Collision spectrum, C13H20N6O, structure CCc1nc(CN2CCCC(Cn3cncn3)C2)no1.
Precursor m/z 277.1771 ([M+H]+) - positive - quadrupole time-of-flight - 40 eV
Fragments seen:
strong (>30%): 179.130 [C9H15N4+] 110.097 [C7H12N+] 136.088 [C7H10N3+]
medium (5-30%): 154.099 [C7H12N3O+] 67.055 [C5H7+] 108.081 [C7H10N+] 135.093 [C8H11N2+]
weak (<5%): 81.070 [C6H9+] 108.056 [C5H6N3+] 95.074 [C6H9N+] 79.054 [C6H7+] 177.113 [C9H13N4+]
CCS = 162.3
